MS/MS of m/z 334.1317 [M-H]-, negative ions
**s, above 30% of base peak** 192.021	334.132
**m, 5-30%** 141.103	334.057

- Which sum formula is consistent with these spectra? C17H22ClN3O2
- Deduced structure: CC1CCCN(C(=O)NC2CC(=O)N(c3ccc(Cl)cc3)C2)C1
- MS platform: Orbitrap ID-X
- CE: NCE 20
